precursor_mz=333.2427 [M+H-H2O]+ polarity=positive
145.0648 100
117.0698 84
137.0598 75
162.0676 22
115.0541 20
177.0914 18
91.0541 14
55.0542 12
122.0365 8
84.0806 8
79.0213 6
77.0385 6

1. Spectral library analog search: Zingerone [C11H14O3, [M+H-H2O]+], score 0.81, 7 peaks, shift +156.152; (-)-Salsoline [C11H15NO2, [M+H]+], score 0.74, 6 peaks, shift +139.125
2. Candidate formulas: C21H34O4 (+0.8 ppm), C18H35FO5 (-2.5 ppm), C22H35FS (+4.7 ppm); 10 CHNOPSFCl formulas within 5 ppm
3. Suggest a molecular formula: C21H34O4
4. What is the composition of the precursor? C21H33O3+
5. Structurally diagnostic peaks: 91.0541 = benzyl/tropylium; 77.0385 = phenyl
6. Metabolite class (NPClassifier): Polyketides > Aromatic polyketides > Catechols with side chains
7. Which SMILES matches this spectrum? c1cc(CCC(=O)CC(O)CCCCCCCCC)cc(OC)c1O
8. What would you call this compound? 10-Gingerol
9. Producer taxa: Zingiber officinale, Zingiber zerumbet
10. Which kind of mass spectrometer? Orbitrap ID-X
11. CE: NCE 60%
